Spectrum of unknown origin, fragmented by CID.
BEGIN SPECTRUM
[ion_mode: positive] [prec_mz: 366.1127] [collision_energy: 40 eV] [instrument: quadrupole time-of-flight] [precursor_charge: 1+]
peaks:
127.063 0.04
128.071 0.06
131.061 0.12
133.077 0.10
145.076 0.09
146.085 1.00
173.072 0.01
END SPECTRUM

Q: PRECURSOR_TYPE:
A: [M+H]+
Q: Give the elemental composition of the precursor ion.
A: C16H20N3O5S+
Q: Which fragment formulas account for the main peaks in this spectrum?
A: 146.085 C9H10N2+; 145.076 C9H9N2+; 133.077 C8H9N2+; 131.061 C8H7N2+; 128.071 C6H10NO2+
Q: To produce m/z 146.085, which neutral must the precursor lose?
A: C7H10NO5S
Q: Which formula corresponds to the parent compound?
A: C16H19N3O5S
Q: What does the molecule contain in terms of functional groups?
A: carboxylic acid, amide, sulfone, benzene ring, pyrrolidine, imidazole
Q: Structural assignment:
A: CS(=O)(=O)Cc1nc2ccccc2n1CC(=O)N1CCCC1C(=O)O
